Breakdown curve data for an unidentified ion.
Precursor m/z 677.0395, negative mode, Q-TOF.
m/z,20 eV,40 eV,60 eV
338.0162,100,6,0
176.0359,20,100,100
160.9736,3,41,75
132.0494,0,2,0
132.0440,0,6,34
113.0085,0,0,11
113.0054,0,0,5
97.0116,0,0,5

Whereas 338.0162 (C14H12NO5S2-) is the most intense fragment under gentle conditions, 176.0359 (C9H6NO3-) prevails under harsh ones.
Question: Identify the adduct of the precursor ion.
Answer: [2M-H]-
Question: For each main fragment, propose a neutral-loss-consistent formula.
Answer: 338.0162 C14H12NO5S2-, 176.0359 C9H6NO3-, 160.9736 C5H5O2S2-, 132.0440 C8H6NO-
Question: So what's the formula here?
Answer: C14H13NO5S2
Question: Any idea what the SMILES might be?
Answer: CS(=O)(=O)c1ccsc1C(=O)NCc1cccc(C(=O)O)c1
